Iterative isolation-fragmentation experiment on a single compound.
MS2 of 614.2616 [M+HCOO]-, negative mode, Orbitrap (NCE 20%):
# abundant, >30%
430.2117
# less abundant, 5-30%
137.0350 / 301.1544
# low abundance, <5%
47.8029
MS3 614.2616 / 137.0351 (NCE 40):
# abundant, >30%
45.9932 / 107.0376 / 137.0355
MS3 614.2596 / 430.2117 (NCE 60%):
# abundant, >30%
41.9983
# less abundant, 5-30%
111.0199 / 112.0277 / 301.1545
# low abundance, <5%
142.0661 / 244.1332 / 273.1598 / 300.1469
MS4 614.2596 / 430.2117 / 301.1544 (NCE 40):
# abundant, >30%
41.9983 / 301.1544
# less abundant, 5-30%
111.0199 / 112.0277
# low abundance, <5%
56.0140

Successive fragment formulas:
C33H36N5O7-, minus C27H31N3O5 gives C6H5N2O2-
C33H36N5O7-, minus C7H8N2O4 gives C26H28N3O3-, minus C9H7N gives C17H21N2O3-
Formula	C32H35N5O5
Name	ML-18
Smiles	COc1ccc(C2(CNC(=O)C(Cc3c[nH]c4ccccc34)NC(=O)Nc3ccc([N+](=O)[O-])cc3)CCCCC2)cc1
